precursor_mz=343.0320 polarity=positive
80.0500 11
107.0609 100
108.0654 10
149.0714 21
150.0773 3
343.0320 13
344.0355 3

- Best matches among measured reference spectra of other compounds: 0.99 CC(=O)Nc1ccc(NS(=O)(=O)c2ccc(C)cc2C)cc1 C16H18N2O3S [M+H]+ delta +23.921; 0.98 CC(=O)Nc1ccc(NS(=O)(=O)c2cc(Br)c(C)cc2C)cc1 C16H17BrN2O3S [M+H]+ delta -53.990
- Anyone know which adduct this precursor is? [M+H]+
- Give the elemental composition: C14H12ClFN2O3S
- Assign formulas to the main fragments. 149.0714 C8H9N2O+, 107.0609 C6H7N2+
- Degree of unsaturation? 9
- SMILES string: CC(=O)Nc1ccc(NS(=O)(=O)c2ccc(F)c(Cl)c2)cc1
- Which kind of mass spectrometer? Bruker timsTOF Pro 2
- Collision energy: 20/40/60 eV combined
- Collision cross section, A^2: 182.3
